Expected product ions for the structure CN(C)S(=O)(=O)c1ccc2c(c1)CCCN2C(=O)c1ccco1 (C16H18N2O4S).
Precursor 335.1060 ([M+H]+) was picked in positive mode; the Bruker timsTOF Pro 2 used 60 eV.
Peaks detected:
95.013 999
132.081 125
170.097 123
130.066 94
142.066 73
184.076 66
115.054 65
154.065 54
117.057 44
226.087 39
128.063 33
173.084 32
77.039 28
155.072 28
103.055 28
168.081 21
